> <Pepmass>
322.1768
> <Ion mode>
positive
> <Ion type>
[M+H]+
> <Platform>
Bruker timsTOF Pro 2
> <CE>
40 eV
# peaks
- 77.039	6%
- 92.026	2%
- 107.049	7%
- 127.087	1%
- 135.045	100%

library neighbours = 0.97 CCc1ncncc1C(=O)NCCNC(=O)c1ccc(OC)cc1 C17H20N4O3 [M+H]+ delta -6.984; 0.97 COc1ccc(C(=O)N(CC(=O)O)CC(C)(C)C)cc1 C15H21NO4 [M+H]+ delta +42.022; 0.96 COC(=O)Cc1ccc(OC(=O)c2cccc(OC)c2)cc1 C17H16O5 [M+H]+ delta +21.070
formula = C16H23N3O4
fragments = 135.045 C8H7O2+, 107.049 C7H7O+, 77.039 C6H5+
rdbe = 7
smiles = c1cc(OC)ccc1C(=O)N1CCOC(CN(C)CC(N)=O)C1
